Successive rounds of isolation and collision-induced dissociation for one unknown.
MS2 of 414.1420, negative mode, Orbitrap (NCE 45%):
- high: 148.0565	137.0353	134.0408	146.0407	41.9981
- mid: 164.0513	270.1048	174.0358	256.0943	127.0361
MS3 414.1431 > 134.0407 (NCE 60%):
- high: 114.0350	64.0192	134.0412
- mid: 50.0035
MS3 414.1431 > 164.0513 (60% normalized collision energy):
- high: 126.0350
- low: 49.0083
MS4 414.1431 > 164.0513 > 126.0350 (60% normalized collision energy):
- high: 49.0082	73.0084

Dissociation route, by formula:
C22H19F3N3O2- -(C14H14F2N2O2)-> C8H5FN-
C22H19F3N3O2- -(C13H12F2N2O)-> C9H7FNO- -(FH3O)-> C9H4N-
By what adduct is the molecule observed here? [M-H]-. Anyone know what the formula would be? C22H20F3N3O2. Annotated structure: O=C(Cc1c[nH]c2ccc(F)cc12)NC1CCCN(Cc2ccc(F)cc2F)C1=O.
